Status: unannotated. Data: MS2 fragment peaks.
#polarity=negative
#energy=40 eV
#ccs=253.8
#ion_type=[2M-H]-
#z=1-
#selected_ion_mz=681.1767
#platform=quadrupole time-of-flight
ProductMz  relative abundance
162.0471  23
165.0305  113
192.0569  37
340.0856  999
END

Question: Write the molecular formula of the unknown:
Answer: C16H12FN5O3
Question: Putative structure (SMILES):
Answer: O=C(NCc1nc(-c2ccc(F)cc2)n[nH]1)c1ccc([N+](=O)[O-])cc1
